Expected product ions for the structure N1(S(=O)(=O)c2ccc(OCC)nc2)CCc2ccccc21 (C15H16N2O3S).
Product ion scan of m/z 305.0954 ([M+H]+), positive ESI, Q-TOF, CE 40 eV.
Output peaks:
strong (>30%): 95.0375 [C5H5NO+] 160.0069 [C5H6NO3S+] 118.0658 [C8H8N+] 119.0735 [C8H9N+] 123.0687 [C7H9NO+]
medium (5-30%): 91.0551 [C7H7+]
weak (<5%): 112.0401 77.0272 [C5H3N+] 78.0349 [C5H4N+] 188.0383 [C7H10NO3S+] 111.0324
